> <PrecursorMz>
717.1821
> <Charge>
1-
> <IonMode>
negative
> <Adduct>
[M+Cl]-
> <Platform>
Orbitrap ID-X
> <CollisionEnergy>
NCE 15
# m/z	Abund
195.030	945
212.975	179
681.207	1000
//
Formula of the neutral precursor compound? C31H38O17. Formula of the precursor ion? C31H38ClO17-. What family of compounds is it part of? Hydroxycinnamic acids and derivatives. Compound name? Tenuifoliside A. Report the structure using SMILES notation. COc1cc(C=CC(=O)OC2C(O)C(CO)OC2(CO)OC2OC(COC(=O)c3ccc(O)cc3)C(O)C(O)C2O)cc(OC)c1OC.
